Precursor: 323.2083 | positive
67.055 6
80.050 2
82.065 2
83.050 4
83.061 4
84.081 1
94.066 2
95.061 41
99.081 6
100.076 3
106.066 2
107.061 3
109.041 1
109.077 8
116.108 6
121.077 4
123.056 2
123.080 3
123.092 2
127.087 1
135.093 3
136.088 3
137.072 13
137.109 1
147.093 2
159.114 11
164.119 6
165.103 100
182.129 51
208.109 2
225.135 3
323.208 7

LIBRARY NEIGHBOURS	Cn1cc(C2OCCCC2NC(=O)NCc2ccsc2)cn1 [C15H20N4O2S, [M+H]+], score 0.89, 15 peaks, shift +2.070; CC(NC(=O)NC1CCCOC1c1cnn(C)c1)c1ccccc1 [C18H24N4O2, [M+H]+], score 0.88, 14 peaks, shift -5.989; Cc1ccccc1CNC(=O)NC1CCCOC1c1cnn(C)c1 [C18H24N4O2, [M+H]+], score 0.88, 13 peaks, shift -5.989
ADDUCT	[M+H]+
FORMULA	C16H26N4O3
FRAGMENTS	182.129 C9H16N3O+, 165.103 C9H13N2O+, 159.114 C7H15N2O2+, 137.072 C7H9N2O+, 95.061 C5H7N2+
SMILES	COCC(NC(=O)NC1CCCOC1c1cnn(C)c1)C1CC1
NAME	3-(1-cyclopropyl-2-methoxyethyl)-1-[(2R,3S)-2-(1-methyl-1H-pyrazol-4-yl)oxan-3-yl]urea
INSTRUMENT	Bruker timsTOF Pro 2
COLLISION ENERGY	20/40/60 eV combined
CCS	180.3
